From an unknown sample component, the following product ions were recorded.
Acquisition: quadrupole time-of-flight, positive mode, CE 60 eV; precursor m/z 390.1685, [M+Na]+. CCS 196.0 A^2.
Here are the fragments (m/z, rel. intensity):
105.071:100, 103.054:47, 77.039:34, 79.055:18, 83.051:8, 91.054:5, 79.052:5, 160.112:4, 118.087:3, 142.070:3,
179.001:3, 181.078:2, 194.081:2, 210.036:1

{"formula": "C22H25NO4", "rdbe": "11", "groups": "carboxylic acid; amide; benzene ring; pyrrolidine", "smiles": "Cc1ccccc1COC(C)C(=O)N1CC(C(=O)O)C(c2ccccc2)C1"}
